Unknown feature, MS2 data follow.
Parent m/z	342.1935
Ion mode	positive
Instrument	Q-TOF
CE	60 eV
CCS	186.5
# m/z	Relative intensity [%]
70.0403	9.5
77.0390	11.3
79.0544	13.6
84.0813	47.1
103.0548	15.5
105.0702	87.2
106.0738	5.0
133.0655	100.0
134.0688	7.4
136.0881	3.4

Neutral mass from [M+H]+: 342.1935 - 1.0073 = 341.1862 Da.
10 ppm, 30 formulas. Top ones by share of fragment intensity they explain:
C15H24FN5O3 -0.3 ppm, 100%
C16H28N3O3P -1.8 ppm, 100%
C17H28ClN3O2 -2.3 ppm, 98%
C18H23N5O2 +3.1 ppm, 100%
C15H27N5O2S -6.8 ppm, 100%
Tied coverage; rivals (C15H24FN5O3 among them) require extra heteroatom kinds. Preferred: C18H23N5O2, +3.1 ppm, RDBE 10.
Fragment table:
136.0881 C7H10N3+, loss of C11H14N2O2
133.0655 C9H9O+, loss of C9H15N5O
105.0702 C8H9+, loss of C10H15N5O2
103.0548 C8H7+, loss of C10H17N5O2
84.0813 C5H10N+, loss of C13H14N4O2; tetrahydropyridinium (piperidine type)
77.0390 C6H5+, loss of C12H19N5O2; phenyl
70.0403 C2H4N3+, loss of C16H20N2O2
Rough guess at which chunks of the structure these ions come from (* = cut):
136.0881 *CCCCC(*)c1nc[nH]n1
133.0655 *C(=O)c1ccc(C)c(C)c1
105.0702 *c1ccc(C)c(C)c1
103.0548 *c1ccc(C)c(C)c1
Taken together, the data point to 3,4-dimethyl-N-{2-oxo-2-[2-(1H-1,2,4-triazol-3-yl)piperidin-1-yl]ethyl}benzamide (C18H23N5O2; Cc1ccc(C(=O)NCC(=O)N2CCCCC2c2nc[nH]n2)cc1C).
